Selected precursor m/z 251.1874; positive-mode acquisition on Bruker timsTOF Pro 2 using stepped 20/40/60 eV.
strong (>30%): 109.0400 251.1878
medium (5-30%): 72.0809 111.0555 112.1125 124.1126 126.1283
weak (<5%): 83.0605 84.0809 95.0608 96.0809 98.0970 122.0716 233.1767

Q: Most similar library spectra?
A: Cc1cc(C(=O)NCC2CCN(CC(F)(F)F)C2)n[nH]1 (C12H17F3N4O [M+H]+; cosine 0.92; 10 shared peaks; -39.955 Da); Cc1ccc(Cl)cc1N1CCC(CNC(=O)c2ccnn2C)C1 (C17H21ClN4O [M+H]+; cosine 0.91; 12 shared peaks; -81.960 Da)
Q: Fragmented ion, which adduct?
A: [M+H]+
Q: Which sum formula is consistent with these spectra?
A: C13H22N4O
Q: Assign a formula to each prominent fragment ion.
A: 126.1283 C8H16N+, 124.1126 C8H14N+, 111.0555 C5H7N2O+, 109.0400 C5H5N2O+, 72.0809 C4H10N+
Q: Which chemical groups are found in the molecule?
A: amide; tertiary amine; piperidine; pyrazole
Q: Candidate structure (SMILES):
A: CCN1CCCC(CNC(=O)c2ccn(C)n2)C1
